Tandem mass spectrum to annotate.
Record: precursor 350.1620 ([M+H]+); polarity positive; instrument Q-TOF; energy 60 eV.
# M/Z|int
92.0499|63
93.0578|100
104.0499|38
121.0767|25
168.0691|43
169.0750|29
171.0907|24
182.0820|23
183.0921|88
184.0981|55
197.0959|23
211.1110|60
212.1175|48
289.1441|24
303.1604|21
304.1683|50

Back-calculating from [M+H]+, 350.1620 - 1.0073 yields a neutral mass of 349.1547 Da.
Accurate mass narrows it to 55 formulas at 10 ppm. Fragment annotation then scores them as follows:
C16H20FN5O3 -0.8 ppm, 100%
C17H24N3O3P -2.3 ppm, 100%
C19H19N5O2 +2.4 ppm, 100%
C18H24ClN3O2 -2.8 ppm, 100%
C11H23N7O4S +4.3 ppm, 100%
Equal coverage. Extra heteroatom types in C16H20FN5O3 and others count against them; C19H19N5O2 stands (+2.4 ppm, RDBE 13).
With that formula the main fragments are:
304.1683 C19H20N4+, loss of a nitro radical (NO2)
289.1441 C18H17N4+, loss of CH3NO2
212.1175 C13H14N3+, loss of C6H6N2O2
184.0981 C12H12N2+, loss of C7H8N3O2
183.0921 C12H11N2+, loss of C7H9N3O2
121.0767 C7H9N2+, loss of C12H11N3O2
104.0499 C7H6N+, loss of C12H14N4O2
93.0578 C6H7N+, loss of C13H13N4O2
92.0499 C6H6N+, loss of C13H14N4O2
Cleavage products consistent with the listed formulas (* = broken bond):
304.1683 *c1ccc(-c2nc(CC)cc(N(C)Cc3ccccn3)n2)cc1
212.1175 *c1ccc(-c2nc(CC)cc(N(*)C)n2)cc1
184.0981 *c1ccc(-c2nc(*)cc(CC)n2)cc1
183.0921 *c1ccc(-c2nc(*)cc(CC)n2)cc1
Hence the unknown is CCc1cc(N(C)Cc2ccccn2)nc(-c2ccc([N+](=O)[O-])cc2)n1, corresponding to C19H19N5O2.
